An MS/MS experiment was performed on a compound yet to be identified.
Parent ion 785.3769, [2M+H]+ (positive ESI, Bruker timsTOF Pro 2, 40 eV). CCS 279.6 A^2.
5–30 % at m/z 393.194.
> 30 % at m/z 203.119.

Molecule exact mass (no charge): 392.1848. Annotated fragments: 393.194 C22H25N4O3+; 203.119 C12H15N2O+. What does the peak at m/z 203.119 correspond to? C12H15N2O+. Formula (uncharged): C22H24N4O3. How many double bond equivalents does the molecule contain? 13. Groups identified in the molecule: amide; tertiary amine; benzene ring. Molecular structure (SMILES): CCOc1ccc(-c2noc(CN3CCc4c(cccc4NC(C)=O)C3)n2)cc1.
